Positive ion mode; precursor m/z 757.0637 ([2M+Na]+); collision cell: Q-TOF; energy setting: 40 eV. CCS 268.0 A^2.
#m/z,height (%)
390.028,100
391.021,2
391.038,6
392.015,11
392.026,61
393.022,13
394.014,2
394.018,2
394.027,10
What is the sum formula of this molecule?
C17H15Cl2NO4
Sum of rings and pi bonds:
10
